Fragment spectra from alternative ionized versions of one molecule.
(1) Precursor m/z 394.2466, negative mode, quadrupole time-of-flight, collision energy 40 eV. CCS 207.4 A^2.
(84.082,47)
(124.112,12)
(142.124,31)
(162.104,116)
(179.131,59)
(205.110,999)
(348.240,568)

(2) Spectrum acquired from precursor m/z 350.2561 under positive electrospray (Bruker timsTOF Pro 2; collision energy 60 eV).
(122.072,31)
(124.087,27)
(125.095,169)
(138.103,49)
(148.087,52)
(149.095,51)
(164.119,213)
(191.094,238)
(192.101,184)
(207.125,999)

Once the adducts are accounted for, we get 349.2484 from 394.2466 as [M+HCOO]-, 349.2488 from 350.2561 as [M+H]+.
FORMULA: C18H31N5O2
FRAGMENTS: from the [M+HCOO]- precursor, 348.240 C18H30N5O2-; 205.110 C10H13N4O-; 179.131 C9H15N4-; 162.104 C9H12N3-; 84.082 C5H10N-
SMILES: CC(C)c1nc2n(n1)CC(NC(=O)N1CC(C)(C)OC(C)(C)C1)CC2
